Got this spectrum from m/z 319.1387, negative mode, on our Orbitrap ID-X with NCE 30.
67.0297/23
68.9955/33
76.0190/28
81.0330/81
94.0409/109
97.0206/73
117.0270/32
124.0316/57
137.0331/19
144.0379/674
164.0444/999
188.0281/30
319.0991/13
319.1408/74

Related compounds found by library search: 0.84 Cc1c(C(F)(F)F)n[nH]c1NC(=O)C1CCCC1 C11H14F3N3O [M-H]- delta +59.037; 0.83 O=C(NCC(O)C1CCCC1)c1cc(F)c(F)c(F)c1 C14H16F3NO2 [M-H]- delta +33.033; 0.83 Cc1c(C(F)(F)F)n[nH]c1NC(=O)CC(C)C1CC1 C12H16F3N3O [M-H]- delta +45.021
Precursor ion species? [M-H]-
Candidate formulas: C13H19F3N4O2 (-0.1 ppm), C11H24N6OS2 (+2.1 ppm), C16H18F2N4O (+3.5 ppm), C12H23F3O6 (+4.1 ppm); 18 CHNOPSFCl formulas within 5 ppm
Molecular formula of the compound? C13H19F3N4O2
How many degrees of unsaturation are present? 5
Best-matching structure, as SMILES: CC1(C)CC(NC(=O)Nc2cnn(CC(F)(F)F)c2)CCO1
